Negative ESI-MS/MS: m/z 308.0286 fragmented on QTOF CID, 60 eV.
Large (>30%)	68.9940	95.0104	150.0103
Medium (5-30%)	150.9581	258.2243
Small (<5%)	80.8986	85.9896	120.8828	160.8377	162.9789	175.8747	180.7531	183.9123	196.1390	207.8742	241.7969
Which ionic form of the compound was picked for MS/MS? [M-H]-. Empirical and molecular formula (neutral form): C12H11ClF3NO3. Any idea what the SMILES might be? Cc1cccc(C(=O)NC(CC(=O)O)C(F)(F)F)c1Cl.
